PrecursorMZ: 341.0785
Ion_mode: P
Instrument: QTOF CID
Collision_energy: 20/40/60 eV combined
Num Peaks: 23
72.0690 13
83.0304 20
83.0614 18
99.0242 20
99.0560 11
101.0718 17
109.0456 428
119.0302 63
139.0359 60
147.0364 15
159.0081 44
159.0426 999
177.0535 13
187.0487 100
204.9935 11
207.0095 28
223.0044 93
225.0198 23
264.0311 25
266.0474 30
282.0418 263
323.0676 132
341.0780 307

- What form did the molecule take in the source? [M+H]+
- What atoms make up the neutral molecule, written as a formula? C12H15F3N2O4S
- In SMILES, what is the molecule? CNC(=O)C(CO)NS(=O)(=O)c1ccc(C(F)(F)F)cc1C
